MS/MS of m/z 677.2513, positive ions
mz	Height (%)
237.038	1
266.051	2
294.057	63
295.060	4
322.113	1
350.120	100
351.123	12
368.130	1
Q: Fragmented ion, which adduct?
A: [2M+Na]+
Q: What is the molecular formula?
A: C14H16F3N5O
Q: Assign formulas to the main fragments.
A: 350.120 C14H16F3N5NaO+; 294.057 C10H8F3N5NaO+
Q: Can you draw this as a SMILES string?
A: CC(C)(C)n1nnc(C(=O)N(CC(F)F)c2ccc(F)cc2)n1
Q: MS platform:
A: Bruker timsTOF Pro 2
Q: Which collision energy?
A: 40 eV
Q: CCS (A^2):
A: 256.1
